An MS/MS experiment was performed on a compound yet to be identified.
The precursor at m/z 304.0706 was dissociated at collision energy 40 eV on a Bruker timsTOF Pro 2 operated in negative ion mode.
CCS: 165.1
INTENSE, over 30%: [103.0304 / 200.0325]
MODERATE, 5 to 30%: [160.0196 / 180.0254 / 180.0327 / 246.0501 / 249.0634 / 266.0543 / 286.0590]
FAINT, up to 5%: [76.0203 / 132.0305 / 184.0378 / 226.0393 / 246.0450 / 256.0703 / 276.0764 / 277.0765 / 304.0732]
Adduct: [M-H]-
Neutral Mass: 305.0776
Formula: C15H10F3N3O
Rdbe: 11
Groups: amide, nitrile, benzene ring, pyridine, trifluoromethyl
Smiles: Cc1c(NC(=O)c2ccc(C#N)cn2)cccc1C(F)(F)F
